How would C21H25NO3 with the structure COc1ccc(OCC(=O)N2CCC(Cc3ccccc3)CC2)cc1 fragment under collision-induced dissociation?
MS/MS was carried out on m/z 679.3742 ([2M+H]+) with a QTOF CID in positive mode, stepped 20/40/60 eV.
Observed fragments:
137.0610:23[C8H9O2+] 176.1448:204[C12H18N+] 340.1917:999[C21H26NO3+]
CCS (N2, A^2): 271.0
